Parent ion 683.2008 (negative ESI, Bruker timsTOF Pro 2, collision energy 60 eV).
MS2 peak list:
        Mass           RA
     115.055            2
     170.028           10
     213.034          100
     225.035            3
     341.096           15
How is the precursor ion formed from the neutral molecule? [2M-H]-. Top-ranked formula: C18H18N2O3S. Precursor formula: C36H35N4O6S2-. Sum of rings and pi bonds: 11. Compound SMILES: Cc1ccc(S(N)(=O)=O)c(C(=O)NC2C3Cc4ccccc4C32)c1.
